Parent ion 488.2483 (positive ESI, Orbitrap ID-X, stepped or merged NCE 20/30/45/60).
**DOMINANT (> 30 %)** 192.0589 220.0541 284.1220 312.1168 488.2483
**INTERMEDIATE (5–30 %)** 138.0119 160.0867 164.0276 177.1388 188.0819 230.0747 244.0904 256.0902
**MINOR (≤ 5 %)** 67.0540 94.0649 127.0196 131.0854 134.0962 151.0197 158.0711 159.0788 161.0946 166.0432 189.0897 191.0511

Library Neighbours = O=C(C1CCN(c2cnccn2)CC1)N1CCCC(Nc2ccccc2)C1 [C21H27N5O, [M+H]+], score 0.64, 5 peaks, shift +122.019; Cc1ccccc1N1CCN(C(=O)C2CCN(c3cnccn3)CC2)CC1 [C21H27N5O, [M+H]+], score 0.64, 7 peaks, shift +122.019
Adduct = [M+H]+
Formula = C28H33N5OS
Rdbe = 15
Class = Piperazines
Smiles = Cc1ccc(Sc2nccnc2N2CCCC(C(=O)N3CCN(c4cccc(C)c4)CC3)C2)cc1
Name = 2-{3-[4-(3-METHYLPHENYL)PIPERAZINE-1-CARBONYL]PIPERIDIN-1-YL}-3-[(4-METHYLPHENYL)SULFANYL]PYRAZINE
